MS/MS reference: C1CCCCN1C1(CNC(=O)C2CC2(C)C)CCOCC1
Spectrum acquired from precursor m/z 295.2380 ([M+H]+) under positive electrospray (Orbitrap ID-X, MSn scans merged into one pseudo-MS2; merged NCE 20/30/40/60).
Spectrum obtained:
over 30% at m/z 97.0648 [C6H9O+]	96.0807 [C6H10N+]	41.0386 [C3H5+]	210.1489 [C12H20NO2+]	69.0698 [C5H9+].
5 to 30% at m/z 84.0807 [C5H10N+]	114.0913 [C6H12NO+]	295.2383 [C17H31N2O2+]	43.0179 [C2H3O+]	79.0542 [C6H7+]	86.0963 [C5H12N+]	180.1383 [C11H18NO+]	44.0131 [CH2NO+]	55.0178 [C3H3O+]	80.0494 [C5H6N+]	81.0572 [C5H7N+]	67.0542 [C5H7+].
up to 5% at m/z 95.0491 [C6H7O+]	51.0229 [C4H3+]	53.0386 [C4H5+].
